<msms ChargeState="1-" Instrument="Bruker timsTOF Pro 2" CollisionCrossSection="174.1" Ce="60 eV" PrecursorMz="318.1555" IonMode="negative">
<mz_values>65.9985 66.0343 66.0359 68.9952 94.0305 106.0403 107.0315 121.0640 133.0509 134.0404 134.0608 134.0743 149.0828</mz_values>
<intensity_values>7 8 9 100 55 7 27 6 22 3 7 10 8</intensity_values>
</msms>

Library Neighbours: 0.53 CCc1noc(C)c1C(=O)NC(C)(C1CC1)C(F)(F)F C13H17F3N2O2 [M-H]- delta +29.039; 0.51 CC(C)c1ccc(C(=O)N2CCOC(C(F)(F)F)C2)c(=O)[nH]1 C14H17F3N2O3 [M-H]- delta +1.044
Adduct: [M-H]-
Formula: C13H20F3N5O
Fragments: 149.0828 C7H9N4-, 106.0403 C5H4N3-, 94.0305 C5H4NO-, 68.9952 CF3-, 66.0343 C4H4N-
Groups: amide, tertiary amine, trifluoromethyl
Smiles: CC(C(=O)NCC(F)(F)F)N(C)Cc1nnc(C2CC2)n1C
Name: 2-{[(5-cyclopropyl-4-methyl-4H-1,2,4-triazol-3-yl)methyl](methyl)amino}-N-(2,2,2-trifluoroethyl)propanamide
